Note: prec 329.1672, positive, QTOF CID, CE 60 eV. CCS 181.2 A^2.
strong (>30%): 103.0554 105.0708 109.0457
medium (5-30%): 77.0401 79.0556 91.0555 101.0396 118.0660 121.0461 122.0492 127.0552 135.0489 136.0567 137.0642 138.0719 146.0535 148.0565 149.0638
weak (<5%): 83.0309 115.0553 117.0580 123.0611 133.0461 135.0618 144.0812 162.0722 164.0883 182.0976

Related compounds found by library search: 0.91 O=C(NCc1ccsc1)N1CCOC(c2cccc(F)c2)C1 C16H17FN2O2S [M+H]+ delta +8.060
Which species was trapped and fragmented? [M+H]+
Top-ranked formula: C19H21FN2O2
Precursor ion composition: C19H22FN2O2+
Can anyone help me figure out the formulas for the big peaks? 137.0642 C8H8FN+, 136.0567 C8H7FN+, 109.0457 C7H6F+
Q: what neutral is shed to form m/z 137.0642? C11H14NO2
RDBE: 10
SMILES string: CC(NC(=O)N1CCOC(c2ccc(F)cc2)C1)c1ccccc1
Proposed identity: 2-(4-fluorophenyl)-N-(1-phenylethyl)morpholine-4-carboxamide
